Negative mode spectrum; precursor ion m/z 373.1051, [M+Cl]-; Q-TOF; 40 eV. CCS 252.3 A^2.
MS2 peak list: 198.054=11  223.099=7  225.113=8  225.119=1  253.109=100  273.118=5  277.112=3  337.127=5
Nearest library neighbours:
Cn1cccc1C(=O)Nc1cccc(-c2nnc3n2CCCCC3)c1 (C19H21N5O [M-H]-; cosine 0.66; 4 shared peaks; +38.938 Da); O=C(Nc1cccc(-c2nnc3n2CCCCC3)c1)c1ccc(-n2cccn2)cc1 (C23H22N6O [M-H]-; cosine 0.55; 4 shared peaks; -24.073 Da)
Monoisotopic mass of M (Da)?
338.1354
Which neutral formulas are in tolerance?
C16H17F3N4O (+0.7 ppm), C10H22N6O5S (-4.6 ppm), C10H19F5N4O3 (-6.0 ppm), C15H25Cl2FN2O (+8.6 ppm); 60 CHNOPSFCl formulas within 10 ppm
Which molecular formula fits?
C16H17F3N4O
What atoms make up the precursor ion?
C16H17ClF3N4O-
Structural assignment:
c1(-c2cccc(NC(=O)CC(F)(F)F)c2)nnc2n1CCCCC2
Best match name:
3,3,3-trifluoro-N-(3-{5H,6H,7H,8H,9H-[1,2,4]triazolo[4,3-a]azepin-3-yl}phenyl)propanamide
